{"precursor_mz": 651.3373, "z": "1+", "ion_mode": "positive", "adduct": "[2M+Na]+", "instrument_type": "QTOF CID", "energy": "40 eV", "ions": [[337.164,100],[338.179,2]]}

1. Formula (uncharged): C17H22N4O2
2. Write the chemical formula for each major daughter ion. 337.164 C17H22N4NaO2+
